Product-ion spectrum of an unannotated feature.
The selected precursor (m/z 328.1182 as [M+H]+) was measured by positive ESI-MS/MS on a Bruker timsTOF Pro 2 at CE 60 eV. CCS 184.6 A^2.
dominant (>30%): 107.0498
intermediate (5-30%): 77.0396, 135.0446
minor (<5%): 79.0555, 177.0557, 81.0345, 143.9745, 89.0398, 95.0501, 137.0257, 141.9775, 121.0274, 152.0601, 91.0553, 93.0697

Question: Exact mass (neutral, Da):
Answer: 327.1107
Question: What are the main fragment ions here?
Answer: 135.0446 C8H7O2+; 107.0498 C7H7O+; 77.0396 C6H5+
Question: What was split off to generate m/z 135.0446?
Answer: C10H11NO3
Question: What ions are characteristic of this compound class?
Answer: 77.0396 = phenyl
Question: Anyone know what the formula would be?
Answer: C18H17NO5
Question: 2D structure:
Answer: O=C(O)c1ccc(CNC(=O)c2ccc3c(c2)OCCCO3)cc1
